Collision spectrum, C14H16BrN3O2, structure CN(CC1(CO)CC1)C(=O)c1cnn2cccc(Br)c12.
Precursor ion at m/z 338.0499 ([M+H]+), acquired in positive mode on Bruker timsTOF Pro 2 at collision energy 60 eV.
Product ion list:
{"mass_to_charge": [88.0316,90.0349,115.0297,116.0372,140.9321,144.0327,166.9497,167.9443,169.9618,194.9555,222.9505],
 "relInt": [8,6,4,79,2,25,10,18,3,50,100],
 "ion": ["","C6H4N+","C7H3N2+","C7H4N2+","","C8H4N2O+","","","","C7H4BrN2+","C8H4BrN2O+"]}
CCS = 163.8
